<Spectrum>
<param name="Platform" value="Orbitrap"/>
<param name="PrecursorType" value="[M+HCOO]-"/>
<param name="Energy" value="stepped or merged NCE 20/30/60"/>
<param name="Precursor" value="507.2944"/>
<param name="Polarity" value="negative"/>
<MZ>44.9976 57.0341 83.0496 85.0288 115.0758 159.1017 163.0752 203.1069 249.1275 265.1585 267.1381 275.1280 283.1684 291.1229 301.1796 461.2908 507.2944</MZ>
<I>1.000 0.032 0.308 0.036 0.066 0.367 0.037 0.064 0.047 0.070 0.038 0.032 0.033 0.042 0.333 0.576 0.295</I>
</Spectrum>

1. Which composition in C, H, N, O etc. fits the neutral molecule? C27H42O6
2. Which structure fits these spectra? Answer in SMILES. CC(C)(O)CCC(O)C(C)(O)C1CC=C2C3=C(CCC21C)C1(C)CC(O)C(O)CC1C(=O)C3
3. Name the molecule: Podecdysone B
4. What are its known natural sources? Niedenzuella multiglandulosa
